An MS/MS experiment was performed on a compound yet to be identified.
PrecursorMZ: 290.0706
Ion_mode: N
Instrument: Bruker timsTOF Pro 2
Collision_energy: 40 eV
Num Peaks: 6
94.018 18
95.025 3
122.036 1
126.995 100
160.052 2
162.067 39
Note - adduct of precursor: [M-H]-. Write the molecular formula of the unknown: C14H14ClN3O2. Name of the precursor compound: 4-[3-(3-chlorophenoxy)pyrrolidine-1-carbonyl]-1H-pyrazole. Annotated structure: O=C(c1cn[nH]c1)N1CCC(Oc2cccc(Cl)c2)C1.
